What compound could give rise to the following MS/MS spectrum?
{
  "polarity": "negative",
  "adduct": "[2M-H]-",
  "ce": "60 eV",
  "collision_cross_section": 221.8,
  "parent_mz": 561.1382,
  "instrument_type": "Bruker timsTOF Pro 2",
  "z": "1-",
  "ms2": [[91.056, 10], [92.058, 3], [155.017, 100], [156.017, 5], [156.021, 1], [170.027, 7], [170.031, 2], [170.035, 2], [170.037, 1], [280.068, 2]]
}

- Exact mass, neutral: 281.0722
- Which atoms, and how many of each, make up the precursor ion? C26H29N2O8S2-
- Note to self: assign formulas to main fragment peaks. 170.027 C7H8NO2S-, 155.017 C7H7O2S-, 91.056 C7H7-
- The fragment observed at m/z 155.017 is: C7H7O2S-
- What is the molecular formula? C13H15NO4S
- From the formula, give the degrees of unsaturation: 7
- Does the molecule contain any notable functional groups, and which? carboxylic acid; sulfonamide; benzene ring; alkyne
- Enter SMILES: c1(C)ccc(S(=O)(=O)NC(CCC#C)C(=O)O)cc1
